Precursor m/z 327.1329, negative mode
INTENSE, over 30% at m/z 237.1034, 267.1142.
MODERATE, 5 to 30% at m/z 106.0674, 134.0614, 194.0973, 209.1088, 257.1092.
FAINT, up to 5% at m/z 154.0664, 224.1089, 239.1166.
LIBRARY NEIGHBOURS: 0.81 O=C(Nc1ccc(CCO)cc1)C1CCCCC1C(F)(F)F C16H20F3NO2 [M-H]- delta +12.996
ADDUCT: [M-H]-
NEUTRAL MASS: 328.1399
FORMULA: C16H19F3N2O2
FRAGMENTS: 267.1142 C16H15N2O2-; 257.1092 C15H14FN2O-; 209.1088 C14H13N2-; 134.0614 C8H8NO-
SMILES: O=C(Nc1cnc2c(c1)COCC2)C1CCCCC1C(F)(F)F
INSTRUMENT: Bruker timsTOF Pro 2
COLLISION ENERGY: 40 eV
CCS: 177.1
